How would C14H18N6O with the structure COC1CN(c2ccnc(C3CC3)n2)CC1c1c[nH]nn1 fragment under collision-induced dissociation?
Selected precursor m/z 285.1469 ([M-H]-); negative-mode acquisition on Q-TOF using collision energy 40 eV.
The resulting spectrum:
**tall (above 30% of base peak)** 134.0728 [C7H8N3-] 198.1033 [C12H12N3-] 253.1213 [C13H13N6-]
**medium (5-30%)** 90.0365 [C6H4N-] 106.0417 [C5H4N3-] 158.0713 [C9H8N3-] 184.0875 [C11H10N3-] 225.1148
Ion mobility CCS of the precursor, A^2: 176.6
